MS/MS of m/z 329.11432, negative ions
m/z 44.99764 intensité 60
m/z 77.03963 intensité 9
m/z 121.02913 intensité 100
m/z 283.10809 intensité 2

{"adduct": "[M+HCOO]-", "candidate_formulas": "C16H16N2O3 (+0.1 ppm), C7H18FN6O3P (-0.3 ppm), C8H18ClFN6O2 (-0.9 ppm), C11H17ClN6O (+3.1 ppm), C11H16F4N2O2 (+4.7 ppm); 16 CHNOPSFCl formulas within 5 ppm", "formula": "C16H16N2O3", "fragments": "121.02913 C7H5O2-; 77.03963 C6H5-; 44.99764 CHO2-", "rdbe": "10", "smiles": "O=C(NCCCOC(=O)c1ccccc1)c1ccncc1", "instrument": "Orbitrap ID-X, MSn scans merged into one pseudo-MS2", "collision_energy": "merged NCE 15/20/40/60"}
